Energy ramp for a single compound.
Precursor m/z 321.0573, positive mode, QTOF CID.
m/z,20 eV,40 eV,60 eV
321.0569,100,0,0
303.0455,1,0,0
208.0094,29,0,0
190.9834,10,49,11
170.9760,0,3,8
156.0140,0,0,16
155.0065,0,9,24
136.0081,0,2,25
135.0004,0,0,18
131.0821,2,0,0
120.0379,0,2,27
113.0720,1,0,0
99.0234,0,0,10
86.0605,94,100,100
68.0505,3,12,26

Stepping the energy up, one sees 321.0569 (C13H16Cl2FN2O2+) lose its lead to 86.0605 (C4H8NO+).
{"adduct": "[M+H]+", "fragments": "208.0094 C8H9Cl2FN+, 190.9834 C8H6Cl2F+, 156.0140 C8H6ClF+, 155.0065 C8H5ClF+, 120.0379 C8H5F+, 86.0605 C4H8NO+, 68.0505 C4H6N+", "formula": "C13H15Cl2FN2O2", "smiles": "CC(NC(=O)C1CC(O)CN1)c1c(Cl)ccc(F)c1Cl"}
